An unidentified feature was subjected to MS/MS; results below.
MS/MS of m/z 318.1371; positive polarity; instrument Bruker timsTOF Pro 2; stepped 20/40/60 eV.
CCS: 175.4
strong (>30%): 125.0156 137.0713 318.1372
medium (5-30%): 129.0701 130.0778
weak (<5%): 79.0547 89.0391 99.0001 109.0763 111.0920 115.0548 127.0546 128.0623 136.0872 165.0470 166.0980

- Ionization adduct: [M+H]+
- Exact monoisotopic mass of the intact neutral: 317.1295
- Precursor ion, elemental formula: C17H21ClN3O+
- Fragment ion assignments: 165.0470 C10H10Cl+; 137.0713 C7H9N2O+; 130.0778 C10H10+; 129.0701 C10H9+; 128.0623 C10H8+; 125.0156 C7H6Cl+; 89.0391 C7H5+
- Which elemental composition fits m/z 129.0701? C10H9+
- Which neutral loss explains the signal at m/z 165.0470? C7H11N3O
- Telltale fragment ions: 125.0156 = chlorobenzyl
- Molecular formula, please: C17H20ClN3O
- Does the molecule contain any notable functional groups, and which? amide; benzene ring; pyrazole; aryl chloride
- Elucidated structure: Cc1nn(C)c(C)c1C(=O)N1CC(Cc2ccccc2Cl)C1
